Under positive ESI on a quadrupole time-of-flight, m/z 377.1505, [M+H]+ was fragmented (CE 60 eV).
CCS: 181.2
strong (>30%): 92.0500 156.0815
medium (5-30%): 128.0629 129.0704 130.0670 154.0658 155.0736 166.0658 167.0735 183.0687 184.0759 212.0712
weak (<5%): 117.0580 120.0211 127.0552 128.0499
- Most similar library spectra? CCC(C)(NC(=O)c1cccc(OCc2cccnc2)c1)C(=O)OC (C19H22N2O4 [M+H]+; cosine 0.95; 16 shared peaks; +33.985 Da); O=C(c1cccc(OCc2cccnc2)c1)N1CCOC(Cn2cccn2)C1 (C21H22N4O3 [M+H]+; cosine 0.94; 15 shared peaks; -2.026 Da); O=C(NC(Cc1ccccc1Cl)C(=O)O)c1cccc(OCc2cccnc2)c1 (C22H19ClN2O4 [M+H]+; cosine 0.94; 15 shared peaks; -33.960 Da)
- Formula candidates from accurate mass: C10H23F3N8S2 (-1.9 ppm), C22H20N2O4 (+2.4 ppm), C12H19ClF2N10 (-4.9 ppm); 110 CHNOPSFCl formulas within 10 ppm
- Neutral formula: C22H20N2O4
- Looking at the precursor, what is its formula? C22H21N2O4+
- Which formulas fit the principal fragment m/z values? 212.0712 C13H10NO2+; 156.0815 C11H10N+; 155.0736 C11H9N+; 154.0658 C11H8N+; 92.0500 C6H6N+
- Which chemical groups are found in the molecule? carboxylic acid; amide; benzene ring; pyridine
- Name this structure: 3-phenyl-2-({3-[(pyridin-3-yl)methoxy]phenyl}formamido)propanoic acid
- Structural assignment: O=C(NC(Cc1ccccc1)C(=O)O)c1cccc(OCc2cccnc2)c1
